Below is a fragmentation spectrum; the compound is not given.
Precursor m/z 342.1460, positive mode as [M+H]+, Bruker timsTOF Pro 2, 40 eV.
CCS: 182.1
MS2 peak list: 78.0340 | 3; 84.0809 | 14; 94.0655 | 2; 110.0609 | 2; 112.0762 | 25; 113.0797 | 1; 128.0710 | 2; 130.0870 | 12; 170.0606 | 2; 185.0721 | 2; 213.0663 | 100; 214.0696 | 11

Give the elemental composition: C18H19N3O4
Predicted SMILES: O=C(O)C1CCN(C(=O)Nc2cccc(Oc3ccccn3)c2)CC1
